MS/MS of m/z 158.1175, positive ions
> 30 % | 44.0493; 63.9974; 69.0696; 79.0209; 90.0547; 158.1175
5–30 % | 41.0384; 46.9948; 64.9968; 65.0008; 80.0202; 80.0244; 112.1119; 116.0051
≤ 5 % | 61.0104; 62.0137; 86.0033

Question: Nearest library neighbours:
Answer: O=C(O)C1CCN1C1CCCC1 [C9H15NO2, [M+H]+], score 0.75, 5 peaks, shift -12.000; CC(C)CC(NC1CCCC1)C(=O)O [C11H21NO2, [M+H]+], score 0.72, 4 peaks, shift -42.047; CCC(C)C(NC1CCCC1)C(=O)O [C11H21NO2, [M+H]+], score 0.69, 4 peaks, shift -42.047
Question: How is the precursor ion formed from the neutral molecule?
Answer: [M+H]+
Question: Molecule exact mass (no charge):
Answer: 157.1103
Question: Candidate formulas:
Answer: C8H15NO2 (-0.4 ppm)
Question: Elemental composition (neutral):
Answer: C8H15NO2
Question: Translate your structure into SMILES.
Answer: CC(NC1CCCC1)C(=O)O
Question: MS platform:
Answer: Orbitrap ID-X
Question: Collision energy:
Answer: merged NCE 20/30/60
